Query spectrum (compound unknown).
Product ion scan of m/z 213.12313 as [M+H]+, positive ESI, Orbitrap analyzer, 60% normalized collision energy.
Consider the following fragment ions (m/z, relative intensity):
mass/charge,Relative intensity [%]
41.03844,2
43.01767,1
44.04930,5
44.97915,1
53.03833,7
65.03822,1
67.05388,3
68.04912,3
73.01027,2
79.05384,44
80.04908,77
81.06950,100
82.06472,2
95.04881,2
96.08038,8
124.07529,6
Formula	C10H16N2O3
Groups	carboxylic acid, urea, piperidine, pyrrolidine
Smiles	CC(NC(=O)N1CC2CCC1C2)C(=O)O
